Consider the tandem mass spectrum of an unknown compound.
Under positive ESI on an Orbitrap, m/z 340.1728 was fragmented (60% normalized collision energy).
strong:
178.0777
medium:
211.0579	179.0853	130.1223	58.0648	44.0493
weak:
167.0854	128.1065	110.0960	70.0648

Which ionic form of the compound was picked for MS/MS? [M+H]+
Molecule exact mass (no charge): 339.1657
Which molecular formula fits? C21H25NOS
Unsaturation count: 10
Compound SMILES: CN1CCCC(OC2c3ccccc3CSc3ccccc32)CC1
